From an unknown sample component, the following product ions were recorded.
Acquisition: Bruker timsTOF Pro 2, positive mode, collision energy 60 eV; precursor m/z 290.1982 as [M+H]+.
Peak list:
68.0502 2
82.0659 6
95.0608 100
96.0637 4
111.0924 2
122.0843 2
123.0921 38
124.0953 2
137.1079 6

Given [M+H]+, one obtains M = 290.1982 - 1.0073 = 289.1909 Da.
Candidates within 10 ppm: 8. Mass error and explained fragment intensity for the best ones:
C12H24FN5O2 -1.7 ppm, 91%
C15H23N5O +2.3 ppm, 91%
C13H28N3O2P -3.4 ppm, 91%
C10H23F4N5 +6.8 ppm, 1%
C12H27N5OS -9.4 ppm, 91%
Result: C15H23N5O (+2.3 ppm, RDBE 7). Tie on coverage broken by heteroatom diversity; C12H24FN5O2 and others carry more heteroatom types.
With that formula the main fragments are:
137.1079 C8H13N2+, loss of C7H11N3O
123.0921 C7H11N2+, loss of C8H13N3O
95.0608 C5H7N2+, loss of C10H17N3O
82.0659 C5H8N+, loss of C10H16N4O
Bond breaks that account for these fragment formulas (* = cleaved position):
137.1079 *CCc1c(C)nn(C)c1C
123.0921 *Cc1c(C)nn(C)c1C
95.0608 *Cc1cnn(C)c1
Conclusion: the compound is Cc1nn(C)c(C)c1CCC(=O)N(C)Cc1cnn(C)c1, formula C15H23N5O.
